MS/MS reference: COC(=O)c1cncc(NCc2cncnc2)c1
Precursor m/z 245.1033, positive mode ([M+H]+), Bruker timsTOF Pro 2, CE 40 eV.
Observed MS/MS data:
strong (>30%): 94.029 152.058
medium (5-30%): 93.045 125.047 151.051 158.072 185.083
weak (<5%): 80.050 121.040 124.039 131.061 245.104
Collision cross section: 160.3
